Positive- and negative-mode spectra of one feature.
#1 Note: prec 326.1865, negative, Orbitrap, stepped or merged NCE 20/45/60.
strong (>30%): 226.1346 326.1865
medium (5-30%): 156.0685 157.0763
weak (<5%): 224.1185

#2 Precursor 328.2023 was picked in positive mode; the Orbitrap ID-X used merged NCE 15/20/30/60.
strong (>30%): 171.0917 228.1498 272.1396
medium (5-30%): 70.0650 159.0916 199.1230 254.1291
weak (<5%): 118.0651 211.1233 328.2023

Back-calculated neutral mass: 327.1938 from 326.1865 as [M-H]-, 327.1950 from 328.2023 as [M+H]+.
1. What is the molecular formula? C19H25N3O2
2. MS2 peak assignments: from the [M-H]- precursor, 226.1346 C14H16N3-, 157.0763 C10H9N2-, 156.0685 C10H8N2-
3. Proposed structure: CC(C)(C)OC(=O)N1CCCC(c2ncc(-c3ccccc3)[nH]2)C1
